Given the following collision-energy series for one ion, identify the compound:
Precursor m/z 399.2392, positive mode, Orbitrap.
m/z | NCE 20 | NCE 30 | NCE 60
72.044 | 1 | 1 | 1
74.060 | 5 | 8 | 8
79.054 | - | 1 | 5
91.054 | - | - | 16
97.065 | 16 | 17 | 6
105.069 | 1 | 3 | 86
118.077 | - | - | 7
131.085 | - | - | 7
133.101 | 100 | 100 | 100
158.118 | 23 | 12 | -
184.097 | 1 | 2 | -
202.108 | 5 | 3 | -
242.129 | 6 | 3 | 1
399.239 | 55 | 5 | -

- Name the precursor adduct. [M+H]+
- Identify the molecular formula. C22H30N4O3
- 2D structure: c1cc(Cn2nccc2NC(=O)N2CCOC3(CCCOC3)C2)ccc1C(C)C
